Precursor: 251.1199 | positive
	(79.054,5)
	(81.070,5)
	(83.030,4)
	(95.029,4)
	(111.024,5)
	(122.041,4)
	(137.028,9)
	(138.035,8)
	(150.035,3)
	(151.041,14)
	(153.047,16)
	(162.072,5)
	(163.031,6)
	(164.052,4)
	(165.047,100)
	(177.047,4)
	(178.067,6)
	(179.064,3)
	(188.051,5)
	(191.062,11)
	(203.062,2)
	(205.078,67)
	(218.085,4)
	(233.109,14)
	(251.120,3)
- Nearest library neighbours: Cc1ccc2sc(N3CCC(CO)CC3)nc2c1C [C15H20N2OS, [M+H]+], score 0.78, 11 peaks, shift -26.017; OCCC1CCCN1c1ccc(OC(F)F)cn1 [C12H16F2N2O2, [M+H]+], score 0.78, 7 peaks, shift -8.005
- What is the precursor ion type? [M+H]+
- Neutral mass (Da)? 250.1118
- Formula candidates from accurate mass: C14H19O2P (+1.4 ppm), C11H20FO3P (-3.1 ppm), C13H15FN2O2 (+3.5 ppm), C8H16ClFN6 (+6.9 ppm); 12 CHNOPSFCl formulas within 10 ppm
- What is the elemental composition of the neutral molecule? C13H15FN2O2
- What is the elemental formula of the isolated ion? C13H16FN2O2+
- Major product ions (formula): 233.109 C13H14FN2O+; 205.078 C11H10FN2O+; 191.062 C10H8FN2O+; 165.047 C8H6FN2O+; 153.047 C7H6FN2O+
- Groups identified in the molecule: alcohol; benzene ring; piperidine; aryl fluoride
- Propose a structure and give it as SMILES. C1(C)CN(c2nc3ccc(F)cc3o2)CCC1O
- Which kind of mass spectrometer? Bruker timsTOF Pro 2
- Collision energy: 40 eV
- CCS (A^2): 154.8
